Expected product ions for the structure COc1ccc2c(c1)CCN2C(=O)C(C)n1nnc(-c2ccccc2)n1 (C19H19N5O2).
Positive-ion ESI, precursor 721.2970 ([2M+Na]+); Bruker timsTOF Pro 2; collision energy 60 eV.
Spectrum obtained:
mz 171.066 intens 6 (C9H7N4+)
mz 195.054 intens 3
mz 226.084 intens 7 (C12H13NNaO2+)
mz 241.095 intens 6
mz 344.137 intens 100
CCS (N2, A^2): 259.4
